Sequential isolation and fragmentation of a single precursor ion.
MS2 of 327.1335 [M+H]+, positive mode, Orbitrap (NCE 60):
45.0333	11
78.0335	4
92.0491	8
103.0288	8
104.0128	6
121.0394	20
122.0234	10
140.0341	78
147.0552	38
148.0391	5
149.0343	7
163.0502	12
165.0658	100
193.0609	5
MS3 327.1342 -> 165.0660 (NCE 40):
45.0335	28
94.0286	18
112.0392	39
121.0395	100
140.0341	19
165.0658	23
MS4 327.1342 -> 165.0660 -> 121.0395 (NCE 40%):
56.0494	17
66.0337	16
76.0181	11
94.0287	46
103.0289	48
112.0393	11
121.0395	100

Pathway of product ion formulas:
C18H19N2O4+ -(C10H10O2)-> C8H9N2O2+ -(C2H4O)-> C6H5N2O+
Question: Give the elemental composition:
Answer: C18H18N2O4
Question: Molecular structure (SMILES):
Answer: c1ccc2c(c1)OCCN(C(=O)c1cccc(C(=O)OC)n1)C2C
